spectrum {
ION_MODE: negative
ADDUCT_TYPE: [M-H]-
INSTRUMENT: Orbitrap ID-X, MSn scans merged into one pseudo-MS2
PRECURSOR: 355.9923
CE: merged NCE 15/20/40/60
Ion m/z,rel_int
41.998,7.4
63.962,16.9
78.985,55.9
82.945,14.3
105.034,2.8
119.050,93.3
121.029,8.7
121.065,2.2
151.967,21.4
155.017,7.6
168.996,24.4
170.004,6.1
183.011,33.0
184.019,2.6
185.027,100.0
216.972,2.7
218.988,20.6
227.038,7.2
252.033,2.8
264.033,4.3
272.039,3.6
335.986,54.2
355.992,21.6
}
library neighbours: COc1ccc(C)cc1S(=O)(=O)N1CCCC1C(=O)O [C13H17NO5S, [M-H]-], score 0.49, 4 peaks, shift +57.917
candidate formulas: C11H8N3O9P (-0.7 ppm), C12H14Cl2FNO4S (-2.5 ppm), C10H8Cl2F3N5O2 (-3.2 ppm), C10H11F3N3O2PS2 (+3.7 ppm), C11H6ClF2N7OS (-4.3 ppm); 70 CHNOPSFCl formulas within 5 ppm
formula: C12H14Cl2FNO4S
diagnostic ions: 41.998 = cyanate
smiles: CS(=O)(=O)c1ccc(C(O)C(CF)NC(=O)C(Cl)Cl)cc1
name: Florfenicol
